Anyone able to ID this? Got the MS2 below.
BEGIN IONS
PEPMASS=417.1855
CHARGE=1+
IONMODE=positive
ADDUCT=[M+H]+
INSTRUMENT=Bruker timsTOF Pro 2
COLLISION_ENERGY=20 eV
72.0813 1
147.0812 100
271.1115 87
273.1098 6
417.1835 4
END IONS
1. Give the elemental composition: C22H28N2O4S
2. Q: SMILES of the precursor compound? CCN(CC)S(=O)(=O)c1cc(C(=O)NC2CCCc3c(O)cccc32)ccc1C
